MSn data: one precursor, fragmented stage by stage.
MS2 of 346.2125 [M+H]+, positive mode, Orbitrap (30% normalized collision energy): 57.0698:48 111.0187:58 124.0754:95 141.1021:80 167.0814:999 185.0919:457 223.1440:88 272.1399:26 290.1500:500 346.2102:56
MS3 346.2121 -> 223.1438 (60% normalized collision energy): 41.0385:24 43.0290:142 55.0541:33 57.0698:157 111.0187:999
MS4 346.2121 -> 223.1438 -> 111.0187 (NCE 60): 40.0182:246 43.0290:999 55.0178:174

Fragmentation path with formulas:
C19H28N3O3+ -(C7H9NO)-> C12H19N2O2+
1. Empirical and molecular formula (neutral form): C19H27N3O3
2. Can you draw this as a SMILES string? COc1cccc(NC(=O)c2cn(CC(C)C)nc2OCC(C)C)c1
